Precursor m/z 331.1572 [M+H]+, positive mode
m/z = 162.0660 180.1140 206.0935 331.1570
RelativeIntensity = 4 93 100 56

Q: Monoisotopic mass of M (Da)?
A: 330.1492
Q: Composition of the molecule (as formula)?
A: C17H19FN4O2
Q: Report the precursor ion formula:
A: C17H20FN4O2+
Q: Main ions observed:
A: 206.0935 C10H12N3O2+, 162.0660 C8H8N3O+
Q: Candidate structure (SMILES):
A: O=C(NCc1cccc(F)c1)Nc1cccnc1N1CCOCC1
Q: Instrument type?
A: Bruker timsTOF Pro 2
Q: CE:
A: 20 eV
Q: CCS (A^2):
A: 176.9
